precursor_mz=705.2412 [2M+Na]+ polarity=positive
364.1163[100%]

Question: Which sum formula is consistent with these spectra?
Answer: C19H19NO5
Question: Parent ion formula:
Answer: C38H38N2NaO10+
Question: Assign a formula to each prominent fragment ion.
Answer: 364.1163 C19H19NNaO5+
Question: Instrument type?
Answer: Bruker timsTOF Pro 2
Question: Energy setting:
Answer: 20 eV
Question: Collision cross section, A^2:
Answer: 245.2
